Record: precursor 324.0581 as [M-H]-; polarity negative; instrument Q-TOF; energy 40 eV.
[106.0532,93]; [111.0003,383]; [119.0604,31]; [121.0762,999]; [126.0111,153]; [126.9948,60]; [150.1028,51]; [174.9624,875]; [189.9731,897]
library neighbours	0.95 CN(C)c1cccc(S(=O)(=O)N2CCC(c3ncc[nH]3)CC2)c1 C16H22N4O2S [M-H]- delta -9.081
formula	C14H16ClN3O2S
smiles	O=S(=O)(c1cccc(Cl)c1)N1CCC(c2ncc[nH]2)CC1
